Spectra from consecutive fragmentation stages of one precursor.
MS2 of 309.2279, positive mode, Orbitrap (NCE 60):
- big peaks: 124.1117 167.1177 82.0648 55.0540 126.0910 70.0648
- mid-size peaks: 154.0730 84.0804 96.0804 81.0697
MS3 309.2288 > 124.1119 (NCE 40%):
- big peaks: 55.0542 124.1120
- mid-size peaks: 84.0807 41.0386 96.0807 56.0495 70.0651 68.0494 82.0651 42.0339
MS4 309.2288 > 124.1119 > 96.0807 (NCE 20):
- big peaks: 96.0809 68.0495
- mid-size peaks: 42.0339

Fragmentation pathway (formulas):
C16H29N4O2+ -(C8H15N3O2)-> C8H14N+ -(C2H4)-> C6H10N+
Question: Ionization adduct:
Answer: [M+H]+
Question: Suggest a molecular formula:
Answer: C16H28N4O2
Question: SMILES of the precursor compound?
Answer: C1CN(C(=O)NC2CCN(C3CC3)CC2)CCC1CC(N)=O
